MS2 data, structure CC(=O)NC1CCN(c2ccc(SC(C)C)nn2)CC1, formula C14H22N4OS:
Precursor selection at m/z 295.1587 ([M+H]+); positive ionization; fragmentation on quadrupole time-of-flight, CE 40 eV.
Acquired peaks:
[140.0284,100] [C5H6N3S+]  [194.0755,56] [C9H12N3S+]  [166.0441,16] [C7H8N3S+]  [211.1019,13] [C9H15N4S+]  [253.1121,12] [C11H17N4OS+]  [113.0170,4] [C4H5N2S+]  [196.0731,4]  [161.0951,3]  [182.0752,2] [C8H12N3S+]
CCS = 172.9
